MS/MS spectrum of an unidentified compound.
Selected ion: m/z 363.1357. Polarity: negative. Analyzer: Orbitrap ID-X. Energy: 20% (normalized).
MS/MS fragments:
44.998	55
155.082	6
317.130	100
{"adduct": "[M+HCOO]-", "neutral_losses": "CH2O2 (formic acid from the adduct) to 317.130", "formula": "C17H19FN2O3", "rdbe": "9", "smiles": "Cc1c(CNC(=O)C2CCN(C)C(=O)C2)oc2ccc(F)cc12"}
